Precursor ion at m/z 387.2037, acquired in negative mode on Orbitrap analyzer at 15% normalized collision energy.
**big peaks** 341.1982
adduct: [M+HCOO]-
formula: C19H26N4O2
neutral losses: CH2O2 (formic acid from the adduct) to 341.1982
groups: amide; tertiary amine; benzene ring; pyrazole
smiles: CN(C)CCOc1ccc(NC(=O)c2n[nH]c3c2CCCCC3)cc1
